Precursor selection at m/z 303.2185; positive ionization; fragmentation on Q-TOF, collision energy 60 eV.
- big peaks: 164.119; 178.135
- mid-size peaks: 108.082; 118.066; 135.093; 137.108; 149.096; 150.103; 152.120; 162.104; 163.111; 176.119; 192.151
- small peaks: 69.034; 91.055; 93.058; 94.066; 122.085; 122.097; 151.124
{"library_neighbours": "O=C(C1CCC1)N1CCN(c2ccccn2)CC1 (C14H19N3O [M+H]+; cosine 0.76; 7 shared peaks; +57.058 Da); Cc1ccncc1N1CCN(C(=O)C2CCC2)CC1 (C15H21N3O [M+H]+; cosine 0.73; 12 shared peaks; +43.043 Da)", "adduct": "[M+H]+", "formula": "C17H26N4O", "fragments": "192.151 C11H18N3+; 178.135 C10H16N3+; 164.119 C9H14N3+", "name": "1-cyclopropanecarbonyl-4-(4,6-diethylpyrimidin-2-yl)-1,4-diazepane", "smiles": "CCc1cc(CC)nc(N2CCCN(C(=O)C3CC3)CC2)n1"}
